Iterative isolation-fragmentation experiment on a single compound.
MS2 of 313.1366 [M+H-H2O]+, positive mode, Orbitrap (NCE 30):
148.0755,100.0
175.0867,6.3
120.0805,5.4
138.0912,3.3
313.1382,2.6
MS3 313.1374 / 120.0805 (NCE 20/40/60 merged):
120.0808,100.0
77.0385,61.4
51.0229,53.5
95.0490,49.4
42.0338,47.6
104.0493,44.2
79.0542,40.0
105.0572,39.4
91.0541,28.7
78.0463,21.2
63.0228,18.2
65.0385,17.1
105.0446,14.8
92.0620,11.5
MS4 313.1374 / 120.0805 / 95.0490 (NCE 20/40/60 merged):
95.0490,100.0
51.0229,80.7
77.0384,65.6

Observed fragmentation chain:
C18H21N2OS+, minus C10H11NOS gives C8H10N+
Provide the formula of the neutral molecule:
C18H22N2O2S
Any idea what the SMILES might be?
CN(C)c1cccc(C(=O)NCC2(O)CCCc3sccc32)c1
